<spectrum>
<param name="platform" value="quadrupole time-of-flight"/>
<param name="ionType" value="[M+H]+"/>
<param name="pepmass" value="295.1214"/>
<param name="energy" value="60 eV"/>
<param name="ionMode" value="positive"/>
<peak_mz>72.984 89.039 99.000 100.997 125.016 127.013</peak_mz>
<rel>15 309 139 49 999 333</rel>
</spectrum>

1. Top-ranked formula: C15H19ClN2O2
2. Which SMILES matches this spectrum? CC(C)NC(=O)C1CC(=O)N(Cc2ccccc2Cl)C1
